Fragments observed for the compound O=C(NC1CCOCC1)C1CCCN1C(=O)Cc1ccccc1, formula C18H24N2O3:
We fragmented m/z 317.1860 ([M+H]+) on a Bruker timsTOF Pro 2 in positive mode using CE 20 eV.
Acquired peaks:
Strong [above 30% of base peak]:
188.1075 [C12H14NO+] 216.1025 [C13H14NO2+]
Medium [5-30%]:
70.0651 [C4H8N+] 199.1448 [C10H19N2O2+] 317.1860 [C18H25N2O3+]
